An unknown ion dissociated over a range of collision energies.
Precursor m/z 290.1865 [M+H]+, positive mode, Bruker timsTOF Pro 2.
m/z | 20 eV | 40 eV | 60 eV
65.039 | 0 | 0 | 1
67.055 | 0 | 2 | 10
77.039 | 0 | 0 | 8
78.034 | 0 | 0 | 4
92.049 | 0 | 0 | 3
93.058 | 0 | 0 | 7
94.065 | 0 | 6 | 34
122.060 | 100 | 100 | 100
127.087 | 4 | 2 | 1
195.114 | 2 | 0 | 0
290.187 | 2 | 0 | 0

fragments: 122.060 C7H8NO+; 94.065 C6H8N+
formula: C16H23N3O2
smiles: Cc1ccc(C(=O)N2CCC(NC(=O)C3CC3)CC2)n1C
